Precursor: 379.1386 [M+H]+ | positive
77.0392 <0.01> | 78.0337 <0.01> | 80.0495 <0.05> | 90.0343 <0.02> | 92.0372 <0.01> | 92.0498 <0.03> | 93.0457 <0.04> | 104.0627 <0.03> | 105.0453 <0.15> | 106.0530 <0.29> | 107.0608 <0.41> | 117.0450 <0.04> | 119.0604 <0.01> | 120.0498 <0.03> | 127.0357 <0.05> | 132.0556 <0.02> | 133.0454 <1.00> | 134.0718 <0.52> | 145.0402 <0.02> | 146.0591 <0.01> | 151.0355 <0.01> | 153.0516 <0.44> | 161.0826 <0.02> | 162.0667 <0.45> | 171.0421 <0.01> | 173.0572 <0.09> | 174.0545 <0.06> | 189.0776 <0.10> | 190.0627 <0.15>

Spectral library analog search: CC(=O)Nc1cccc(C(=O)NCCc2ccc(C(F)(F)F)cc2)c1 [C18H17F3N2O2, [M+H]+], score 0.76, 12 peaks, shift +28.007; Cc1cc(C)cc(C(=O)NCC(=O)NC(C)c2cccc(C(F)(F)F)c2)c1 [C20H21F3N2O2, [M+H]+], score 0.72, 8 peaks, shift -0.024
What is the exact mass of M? 378.1304
Formulas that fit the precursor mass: C20H21ClF2N2O (+0.7 ppm), C19H21F2N2O2P (+1.2 ppm), C18H17F3N4O2 (+2.5 ppm), C21H16F2N4O (+5.6 ppm), C19H23ClN2O4 (-8.8 ppm); 126 CHNOPSFCl formulas within 10 ppm
Predicted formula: C18H17F3N4O2
Interpreted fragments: 162.0667 C8H8N3O+, 153.0516 C9H7F2+, 134.0718 C7H8N3+
Resolved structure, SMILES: Cc1cc(C(=O)NC(C)c2ccc(C(F)(F)F)cc2)c2c(=O)[nH]n(C)c2n1
Known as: 1,6-dimethyl-3-oxo-N-{1-[4-(trifluoromethyl)phenyl]ethyl}-1H,2H,3H-pyrazolo[3,4-b]pyridine-4-carboxamide
Which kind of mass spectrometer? Bruker timsTOF Pro 2
CE: 60 eV
Collision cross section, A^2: 192.7
